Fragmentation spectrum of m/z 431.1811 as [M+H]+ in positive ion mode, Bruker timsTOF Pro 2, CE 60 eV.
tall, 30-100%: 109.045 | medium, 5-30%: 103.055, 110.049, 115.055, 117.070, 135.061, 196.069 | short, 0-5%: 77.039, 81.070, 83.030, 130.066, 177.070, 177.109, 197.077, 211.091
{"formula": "C23H27FN2O3S", "smiles": "C1(C(=O)N2CCc3c(cccc3S(=O)(=O)NC)C2)(c2ccc(F)cc2)CCCCC1"}
